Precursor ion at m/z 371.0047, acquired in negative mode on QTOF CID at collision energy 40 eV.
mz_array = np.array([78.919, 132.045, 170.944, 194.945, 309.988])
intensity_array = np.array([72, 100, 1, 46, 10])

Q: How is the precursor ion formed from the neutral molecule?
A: [M-H]-
Q: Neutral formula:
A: C17H13BrN2O3
Q: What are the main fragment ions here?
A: 309.988 C16H9BrNO-; 194.945 C8H4BrO-; 132.045 C8H6NO-; 78.919 Br-
Q: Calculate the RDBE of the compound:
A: 12
Q: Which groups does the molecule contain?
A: amide; benzene ring; furan; aryl bromide
Q: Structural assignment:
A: NC(=O)Cc1ccccc1NC(=O)c1cc2cccc(Br)c2o1
